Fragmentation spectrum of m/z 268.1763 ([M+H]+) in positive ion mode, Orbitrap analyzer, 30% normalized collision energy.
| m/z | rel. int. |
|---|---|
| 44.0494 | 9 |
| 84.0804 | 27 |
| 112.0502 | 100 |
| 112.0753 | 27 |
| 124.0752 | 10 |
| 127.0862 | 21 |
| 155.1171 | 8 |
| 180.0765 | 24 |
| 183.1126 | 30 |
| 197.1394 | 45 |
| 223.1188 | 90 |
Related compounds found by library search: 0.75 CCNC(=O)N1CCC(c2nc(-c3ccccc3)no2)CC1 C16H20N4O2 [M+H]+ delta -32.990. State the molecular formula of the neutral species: C12H21N5O2. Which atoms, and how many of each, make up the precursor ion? C12H22N5O2+. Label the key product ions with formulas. 223.1188 C10H15N4O2+; 197.1394 C9H17N4O+; 112.0502 C4H6N3O+. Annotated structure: CCNC(=O)N1CCCC(c2nc(N(C)C)no2)C1.
